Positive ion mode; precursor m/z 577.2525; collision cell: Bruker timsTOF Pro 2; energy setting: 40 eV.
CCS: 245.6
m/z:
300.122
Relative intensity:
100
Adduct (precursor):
[2M+Na]+
MolecularFormula:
C15H19NO4
Assigned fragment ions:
300.122 C15H19NNaO4+
